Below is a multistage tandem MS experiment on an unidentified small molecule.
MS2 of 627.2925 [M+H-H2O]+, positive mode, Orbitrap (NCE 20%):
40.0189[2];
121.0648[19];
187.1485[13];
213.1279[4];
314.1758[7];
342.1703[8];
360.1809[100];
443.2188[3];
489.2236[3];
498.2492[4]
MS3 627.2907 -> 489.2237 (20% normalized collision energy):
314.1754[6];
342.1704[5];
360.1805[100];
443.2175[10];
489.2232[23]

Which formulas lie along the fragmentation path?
C33H43N2O10+ -(C8H10O2)-> C25H33N2O8+
1. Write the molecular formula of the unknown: C33H44N2O11
2. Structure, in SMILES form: CC=CC=CC=CC(=O)OC1C(NC(CCC(=O)O)C(=O)O)C2=C(C(=O)N(C(CCC(=O)O)C(=O)O)C2)C2(C)CCCC(C)(C)C12
